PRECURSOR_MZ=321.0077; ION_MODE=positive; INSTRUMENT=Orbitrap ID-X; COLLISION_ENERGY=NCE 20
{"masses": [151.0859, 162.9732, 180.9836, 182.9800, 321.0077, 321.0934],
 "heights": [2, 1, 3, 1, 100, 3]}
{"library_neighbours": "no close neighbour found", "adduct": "[M+H]+", "neutral_mass": "320.0007", "candidate_formulas": "C16H10Cl2O3 (-0.9 ppm), C9H9ClF4N2O2S (-1.6 ppm), C12H2F2N4O5 (+3.4 ppm), C12H11ClFO5P (-3.9 ppm), C9H7Cl2FN6O2 (+4.0 ppm); 45 CHNOPSFCl formulas within 5 ppm", "formula": "C16H10Cl2O3", "rdbe": "11", "smiles": "COc1ccc2c(=O)cc(-c3ccc(Cl)cc3Cl)oc2c1"}
